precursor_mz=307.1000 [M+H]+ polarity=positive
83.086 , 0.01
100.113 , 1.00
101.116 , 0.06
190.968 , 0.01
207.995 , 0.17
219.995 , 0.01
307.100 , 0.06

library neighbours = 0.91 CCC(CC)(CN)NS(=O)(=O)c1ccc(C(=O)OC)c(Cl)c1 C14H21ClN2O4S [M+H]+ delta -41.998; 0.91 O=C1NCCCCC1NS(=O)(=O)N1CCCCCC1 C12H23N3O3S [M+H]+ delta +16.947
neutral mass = 306.0917
candidate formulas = C11H19ClN4O2S (+3.3 ppm), C12H11F5N4 (+7.6 ppm), C9H18F3N2O4P (-9.5 ppm), C8H19FN2O7S (+9.9 ppm); 55 CHNOPSFCl formulas within 10 ppm
formula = C11H19ClN4O2S
groups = primary amine, sulfonamide, pyridine, aryl chloride
smiles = O=S(=O)(NC(C)(CN)C(C)C)c1cc(Cl)cnc1N
name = 2-amino-N-(1-amino-2,3-dimethylbutan-2-yl)-5-chloropyridine-3-sulfonamide
instrument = Bruker timsTOF Pro 2
collision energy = 20 eV
ccs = 170.1
